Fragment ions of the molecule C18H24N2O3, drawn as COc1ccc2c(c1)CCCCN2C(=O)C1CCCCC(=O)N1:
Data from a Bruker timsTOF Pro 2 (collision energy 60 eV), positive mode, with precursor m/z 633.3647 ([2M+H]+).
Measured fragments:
178.123 100
112.076 43
317.186 36
300.160 7
272.164 6
69.070 5
84.081 3
206.119 3
136.078 3
282.150 2
